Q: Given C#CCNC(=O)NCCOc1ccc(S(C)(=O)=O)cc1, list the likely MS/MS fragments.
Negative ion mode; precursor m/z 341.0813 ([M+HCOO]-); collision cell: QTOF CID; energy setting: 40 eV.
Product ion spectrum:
171.0116:999[C7H7O3S-] 155.9877:285[C6H4O3S-] 108.0210:137 92.0264:30[C6H4O-] 108.0237:30
CCS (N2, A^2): 172.5
